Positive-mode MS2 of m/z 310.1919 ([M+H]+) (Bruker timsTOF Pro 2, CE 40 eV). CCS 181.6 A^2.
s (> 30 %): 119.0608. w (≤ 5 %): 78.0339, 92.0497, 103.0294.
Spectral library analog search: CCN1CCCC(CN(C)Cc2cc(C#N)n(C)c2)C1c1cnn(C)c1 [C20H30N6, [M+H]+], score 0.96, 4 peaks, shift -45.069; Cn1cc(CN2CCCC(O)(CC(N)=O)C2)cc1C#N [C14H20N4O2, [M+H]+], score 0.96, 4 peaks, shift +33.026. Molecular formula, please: C19H23N3O. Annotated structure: Cn1cc(CN2CCC(c3ccccc3)C(CO)C2)cc1C#N.
